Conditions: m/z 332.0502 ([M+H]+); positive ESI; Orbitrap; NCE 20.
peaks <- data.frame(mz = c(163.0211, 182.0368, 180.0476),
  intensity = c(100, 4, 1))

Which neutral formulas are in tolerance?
C15H7F6NO (-0.8 ppm), C17H14ClNO2S (-1.4 ppm), C14H9N3O7 (-3.4 ppm), C8H14ClF4NO6 (-5.0 ppm); 46 CHNOPSFCl formulas within 5 ppm
Identify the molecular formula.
C17H14ClNO2S
Rings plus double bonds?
11
Putative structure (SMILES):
O=C(Cc1ccccc1Cl)NCc1cc(-c2ccoc2)cs1
